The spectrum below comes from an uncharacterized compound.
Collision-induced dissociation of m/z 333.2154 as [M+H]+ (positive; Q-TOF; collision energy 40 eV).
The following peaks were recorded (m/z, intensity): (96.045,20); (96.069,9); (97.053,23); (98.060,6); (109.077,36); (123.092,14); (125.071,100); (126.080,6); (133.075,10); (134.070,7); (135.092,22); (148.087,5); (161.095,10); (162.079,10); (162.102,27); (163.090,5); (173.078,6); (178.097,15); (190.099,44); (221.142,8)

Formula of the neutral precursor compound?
C15H24N8O
Candidate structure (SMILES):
CCCn1nnnc1CNC1CC(=O)N(C)C1c1cnn(C)c1C
